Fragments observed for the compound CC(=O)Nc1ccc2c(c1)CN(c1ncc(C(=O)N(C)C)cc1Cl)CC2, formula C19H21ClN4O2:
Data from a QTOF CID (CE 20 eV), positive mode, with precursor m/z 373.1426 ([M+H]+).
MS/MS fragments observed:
strong (>30%): 328.0846 [C17H15ClN3O2+] 373.1426 [C19H22ClN4O2+]
medium (5-30%): 286.0734 [C15H13ClN3O+] 331.1317 [C17H20ClN4O+]
weak (<5%): 162.0918 [C10H12NO+] 212.0584 [C9H11ClN3O+]
